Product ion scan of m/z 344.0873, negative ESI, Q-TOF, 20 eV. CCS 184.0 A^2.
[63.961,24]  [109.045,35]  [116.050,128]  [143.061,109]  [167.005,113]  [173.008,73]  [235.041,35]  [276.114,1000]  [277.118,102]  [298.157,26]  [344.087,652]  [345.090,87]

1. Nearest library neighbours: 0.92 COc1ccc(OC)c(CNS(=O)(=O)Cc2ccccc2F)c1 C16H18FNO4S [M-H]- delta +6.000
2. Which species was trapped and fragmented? [M-H]-
3. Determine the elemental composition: C17H16FN3O2S
4. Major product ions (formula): 235.041 C10H9N3O2S-; 173.008 C7H6FO2S-; 167.005 C7H5NO2S-; 143.061 C9H7N2-
5. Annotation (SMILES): O=S(=O)(Cc1ccccc1F)NCc1ccccc1-n1ccnc1
